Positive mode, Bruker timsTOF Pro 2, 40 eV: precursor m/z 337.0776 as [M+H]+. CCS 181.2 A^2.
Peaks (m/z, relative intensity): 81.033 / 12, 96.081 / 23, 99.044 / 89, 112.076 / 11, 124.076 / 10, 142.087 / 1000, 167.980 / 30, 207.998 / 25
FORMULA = C16H17ClN2O2S
SMILES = O=C(O)C1CCN(Cc2nc(-c3cccc(Cl)c3)cs2)CC1
NAME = 1-{[4-(3-chlorophenyl)-1,3-thiazol-2-yl]methyl}piperidine-4-carboxylic acid
